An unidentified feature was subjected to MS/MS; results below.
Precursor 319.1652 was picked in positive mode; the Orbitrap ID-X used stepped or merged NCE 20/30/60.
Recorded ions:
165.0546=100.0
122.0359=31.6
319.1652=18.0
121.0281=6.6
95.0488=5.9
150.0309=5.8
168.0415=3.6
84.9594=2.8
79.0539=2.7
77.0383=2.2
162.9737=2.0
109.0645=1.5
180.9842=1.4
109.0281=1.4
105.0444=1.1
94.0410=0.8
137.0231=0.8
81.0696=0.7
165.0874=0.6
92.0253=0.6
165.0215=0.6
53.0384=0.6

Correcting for [M+H]+, the parent compound comes out at 319.1652 - 1.0073 = 318.1579 Da.
Candidates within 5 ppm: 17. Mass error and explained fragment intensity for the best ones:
C17H22N2O4 -0.1 ppm, 96%
C10H22N8O2S -2.3 ppm, 92%
C12H23ClN6O2 +2.6 ppm, 89%
C11H23N6O3P +3.1 ppm, 94%
C10H19FN8O3 +4.7 ppm, 94%
The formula C17H22N2O4 best accounts for the observed fragments, at -0.1 ppm and RDBE 8.
Key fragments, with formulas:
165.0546 C9H9O3+, loss of C8H14N2O
150.0309 C8H6O3+, loss of C9H17N2O
122.0359 C7H6O2+, loss of C10H17N2O2
121.0281 C7H5O2+, loss of C10H18N2O2
95.0488 C6H7O+, loss of C11H16N2O3
The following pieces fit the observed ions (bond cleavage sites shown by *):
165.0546 *C(=O)c1cccc(OC)c1OC
It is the C17H22N2O4 compound drawn as COc1cccc(C(=O)N2CCC3(CC2)CNC(=O)C3)c1OC.
